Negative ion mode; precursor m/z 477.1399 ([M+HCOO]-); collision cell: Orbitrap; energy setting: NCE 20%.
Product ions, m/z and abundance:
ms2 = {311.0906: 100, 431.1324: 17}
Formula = C22H24O9
Smiles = COc1c(O)ccc2c1C(=O)c1c(O)cc(C)cc1C2C1OC(CO)C(O)C(O)C1O
Name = Homonataloin B
Main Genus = Aloe
